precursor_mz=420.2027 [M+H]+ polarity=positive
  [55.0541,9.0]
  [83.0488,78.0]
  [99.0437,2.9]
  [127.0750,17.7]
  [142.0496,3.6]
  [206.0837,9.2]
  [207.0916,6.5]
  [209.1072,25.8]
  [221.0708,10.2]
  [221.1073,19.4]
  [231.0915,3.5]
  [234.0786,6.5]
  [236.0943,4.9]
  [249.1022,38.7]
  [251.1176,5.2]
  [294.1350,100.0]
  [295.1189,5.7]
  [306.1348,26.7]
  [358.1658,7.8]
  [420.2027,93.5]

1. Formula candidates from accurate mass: C23H25N5O3 (-0.8 ppm), C20H34FNO3S2 (-2.4 ppm), C16H30N5O6P (+4.9 ppm); 53 CHNOPSFCl formulas within 5 ppm
2. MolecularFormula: C23H25N5O3
3. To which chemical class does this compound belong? Organoheterocyclic compounds / Azoles
4. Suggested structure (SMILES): CCc1ccc(-n2nnc(C(=O)N3CCC4(CC3)OCCO4)c2-c2cccnc2)cc1
5. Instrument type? Orbitrap ID-X
6. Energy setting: NCE 15/20/60 merged
